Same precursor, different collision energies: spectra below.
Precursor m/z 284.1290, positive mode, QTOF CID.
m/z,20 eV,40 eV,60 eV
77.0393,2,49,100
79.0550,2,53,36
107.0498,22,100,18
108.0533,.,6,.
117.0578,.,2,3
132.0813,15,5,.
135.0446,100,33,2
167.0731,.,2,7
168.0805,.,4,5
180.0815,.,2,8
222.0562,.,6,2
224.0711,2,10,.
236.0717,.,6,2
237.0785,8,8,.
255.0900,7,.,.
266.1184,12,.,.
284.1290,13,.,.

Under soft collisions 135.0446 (C8H7O2+) leads; under hard collisions 77.0393 (C6H5+) leads.
Question: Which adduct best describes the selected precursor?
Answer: [M+H]+
Question: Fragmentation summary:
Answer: 266.1184 C17H16NO2+; 224.0711 C14H10NO2+; 135.0446 C8H7O2+; 132.0813 C9H10N+; 107.0498 C7H7O+; 79.0550 C6H7+; 77.0393 C6H5+
Question: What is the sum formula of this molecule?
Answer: C17H17NO3
Question: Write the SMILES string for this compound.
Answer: O=C(c1ccoc1C1CC1)N1c2ccccc2CC1CO
Question: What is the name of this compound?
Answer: [1-(2-cyclopropylfuran-3-carbonyl)-2,3-dihydro-1H-indol-2-yl]methanol
